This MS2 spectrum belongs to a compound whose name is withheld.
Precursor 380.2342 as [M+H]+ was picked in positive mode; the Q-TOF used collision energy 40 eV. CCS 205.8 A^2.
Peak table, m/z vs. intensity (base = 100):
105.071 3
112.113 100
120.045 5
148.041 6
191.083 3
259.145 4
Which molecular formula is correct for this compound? C23H29N3O2
Record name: 2-{2-[cyclopentyl(methyl)amino]acetamido}-N-[(4-methylphenyl)methyl]benzamide
Write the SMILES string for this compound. Cc1ccc(CNC(=O)c2ccccc2NC(=O)CN(C)C2CCCC2)cc1
